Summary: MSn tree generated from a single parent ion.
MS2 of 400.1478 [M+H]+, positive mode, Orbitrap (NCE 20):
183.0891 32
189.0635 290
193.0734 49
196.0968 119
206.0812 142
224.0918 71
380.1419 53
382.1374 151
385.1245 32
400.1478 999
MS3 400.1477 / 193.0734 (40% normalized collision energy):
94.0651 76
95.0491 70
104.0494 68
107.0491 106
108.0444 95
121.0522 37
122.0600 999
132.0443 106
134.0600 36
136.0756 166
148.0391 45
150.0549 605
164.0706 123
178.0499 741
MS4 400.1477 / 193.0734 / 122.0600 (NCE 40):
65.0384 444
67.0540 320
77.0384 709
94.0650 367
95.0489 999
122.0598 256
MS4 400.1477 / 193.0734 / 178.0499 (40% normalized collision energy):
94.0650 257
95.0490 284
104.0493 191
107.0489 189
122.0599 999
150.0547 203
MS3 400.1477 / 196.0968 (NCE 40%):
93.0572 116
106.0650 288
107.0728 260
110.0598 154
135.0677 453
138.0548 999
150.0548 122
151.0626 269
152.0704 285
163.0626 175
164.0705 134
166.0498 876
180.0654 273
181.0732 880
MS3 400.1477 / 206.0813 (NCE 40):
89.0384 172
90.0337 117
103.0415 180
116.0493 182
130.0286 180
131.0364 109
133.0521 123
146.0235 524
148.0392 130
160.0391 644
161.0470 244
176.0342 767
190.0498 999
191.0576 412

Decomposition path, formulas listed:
C18H21F3N3O4+, minus C8H10F3N2O gives C10H11NO3+, minus C3H3O2 gives C7H8NO+
C18H21F3N3O4+, minus C8H10F3N2O gives C10H11NO3+, minus CH3 gives C9H8NO3+
C18H21F3N3O4+, minus C8H7F3N2O gives C10H14NO3+
C18H21F3N3O4+, minus C7H9F3N2O gives C11H12NO3+
Proposed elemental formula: C18H20F3N3O4
Deduced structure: COc1cc(NC(=O)Cn2nc(C(F)(F)F)c3c2CCC3)cc(OC)c1OC
